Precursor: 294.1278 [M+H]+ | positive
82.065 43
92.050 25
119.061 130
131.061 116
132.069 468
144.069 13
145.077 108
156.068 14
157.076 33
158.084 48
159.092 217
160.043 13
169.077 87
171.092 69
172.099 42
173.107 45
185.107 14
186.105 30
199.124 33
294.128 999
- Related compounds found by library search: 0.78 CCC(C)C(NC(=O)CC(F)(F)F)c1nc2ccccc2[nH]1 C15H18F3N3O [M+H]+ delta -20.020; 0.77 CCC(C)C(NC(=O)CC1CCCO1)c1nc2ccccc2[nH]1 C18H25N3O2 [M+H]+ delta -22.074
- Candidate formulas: C14H16F5N (+0.8 ppm), C14H19N3O2S (+2.5 ppm), C11H17F2N3O4 (+6.2 ppm), C16H17F2NO2 (-7.5 ppm); 27 CHNOPSFCl formulas within 10 ppm
- Formula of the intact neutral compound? C14H19N3O2S
- Determine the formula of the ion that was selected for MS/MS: C14H20N3O2S+
- Top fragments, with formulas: 159.092 C10H11N2+, 132.069 C8H8N2+, 119.061 C7H7N2+
- Which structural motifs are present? sulfonamide, benzene ring, piperidine, imidazole
- Suggested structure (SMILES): C1CC(Cc2nc3ccccc3[nH]2)CCN1S(C)(=O)=O
- Instrument: Bruker timsTOF Pro 2
- Which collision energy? 20/40/60 eV combined
- CCS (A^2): 162.9
